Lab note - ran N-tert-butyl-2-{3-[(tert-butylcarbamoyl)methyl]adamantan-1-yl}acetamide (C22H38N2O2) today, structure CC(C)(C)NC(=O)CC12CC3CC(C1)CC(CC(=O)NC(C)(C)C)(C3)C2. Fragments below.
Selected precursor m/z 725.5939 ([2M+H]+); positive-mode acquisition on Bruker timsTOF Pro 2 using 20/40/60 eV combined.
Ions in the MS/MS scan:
HIGH (> 30 %): 363.302 [C22H39N2O2+]
MID (5–30 %): 74.098 [C4H12N+], 248.202 [C16H26NO+], 290.213 [C18H28NO2+], 307.237 [C18H31N2O2+]
Collision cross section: 281.6
